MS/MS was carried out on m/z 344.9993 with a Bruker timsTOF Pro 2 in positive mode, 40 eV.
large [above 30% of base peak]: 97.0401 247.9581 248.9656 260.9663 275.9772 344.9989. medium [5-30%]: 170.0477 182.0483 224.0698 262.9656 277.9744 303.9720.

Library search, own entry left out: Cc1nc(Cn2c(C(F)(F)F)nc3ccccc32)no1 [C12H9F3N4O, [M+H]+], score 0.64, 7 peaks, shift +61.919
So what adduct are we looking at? [M+H]+
Molecular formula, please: C14H9BrN4O2
How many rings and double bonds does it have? 12
Suggested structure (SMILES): c12cc(Br)ccc1n(Cc1noc(C)n1)cc(C#N)c2=O
